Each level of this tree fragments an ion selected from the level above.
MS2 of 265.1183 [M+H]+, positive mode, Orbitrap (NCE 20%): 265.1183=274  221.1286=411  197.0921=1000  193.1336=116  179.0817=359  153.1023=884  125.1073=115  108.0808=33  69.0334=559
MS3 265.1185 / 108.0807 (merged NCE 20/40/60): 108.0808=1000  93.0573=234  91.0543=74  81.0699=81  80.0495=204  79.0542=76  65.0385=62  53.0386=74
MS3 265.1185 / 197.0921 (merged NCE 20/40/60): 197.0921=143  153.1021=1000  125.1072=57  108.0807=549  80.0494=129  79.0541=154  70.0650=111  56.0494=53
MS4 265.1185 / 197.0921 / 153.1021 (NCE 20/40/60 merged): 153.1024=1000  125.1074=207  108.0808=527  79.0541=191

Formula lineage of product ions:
C13H17N2O4+, minus C6H7NO4 gives C7H10N+
C13H17N2O4+, minus C4H4O gives C9H13N2O3+, minus CO2 gives C8H13N2O+
FORMULA	C13H16N2O4
SMILES	O=C(O)c1ncoc1C1CCCN(C(=O)C2CC2)C1
